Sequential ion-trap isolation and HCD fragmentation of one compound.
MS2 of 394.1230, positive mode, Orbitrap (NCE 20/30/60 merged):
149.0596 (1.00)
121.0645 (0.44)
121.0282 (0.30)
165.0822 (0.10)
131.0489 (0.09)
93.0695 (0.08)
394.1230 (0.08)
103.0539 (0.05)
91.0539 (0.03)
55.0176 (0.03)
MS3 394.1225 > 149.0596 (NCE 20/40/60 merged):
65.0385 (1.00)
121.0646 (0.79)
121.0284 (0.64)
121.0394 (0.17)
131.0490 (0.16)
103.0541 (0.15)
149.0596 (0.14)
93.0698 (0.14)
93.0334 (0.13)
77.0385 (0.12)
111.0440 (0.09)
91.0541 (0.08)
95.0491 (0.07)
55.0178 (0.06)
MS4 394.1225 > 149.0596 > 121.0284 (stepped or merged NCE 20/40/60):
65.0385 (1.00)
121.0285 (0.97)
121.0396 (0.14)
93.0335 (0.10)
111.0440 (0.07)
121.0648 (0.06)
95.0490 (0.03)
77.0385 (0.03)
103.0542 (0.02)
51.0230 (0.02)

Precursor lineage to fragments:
C18H21FN3O4S+ -(C9H12FN3O2S)-> C9H9O2+ -(C2H4)-> C7H5O2+
Adduct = [M+H]+
Formula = C18H20FN3O4S
Smiles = CCOc1ccccc1C(=O)NCCN1c2cc(F)ccc2N(C)S1(=O)=O
